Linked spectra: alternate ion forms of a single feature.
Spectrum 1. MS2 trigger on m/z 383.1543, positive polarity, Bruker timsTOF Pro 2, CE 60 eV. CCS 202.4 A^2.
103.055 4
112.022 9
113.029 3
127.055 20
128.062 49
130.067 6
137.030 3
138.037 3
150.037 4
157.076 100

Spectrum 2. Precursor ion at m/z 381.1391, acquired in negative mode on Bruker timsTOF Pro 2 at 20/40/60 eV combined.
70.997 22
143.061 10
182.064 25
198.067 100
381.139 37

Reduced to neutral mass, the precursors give 382.1470 from 383.1543 as [M+H]+; 382.1464 from 381.1391 as [M-H]-.
1. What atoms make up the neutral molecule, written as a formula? C20H22N4O2S
2. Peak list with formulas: from the [M+H]+ precursor, 157.076 C10H9N2+; 150.037 C8H8NS+; 137.030 C7H7NS+; 113.029 C5H7NS+; 112.022 C5H6NS+
3. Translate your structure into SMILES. Cc1nc(C2CCCOC2)sc1C(=O)NCc1ccc(-c2ccn[nH]2)cc1
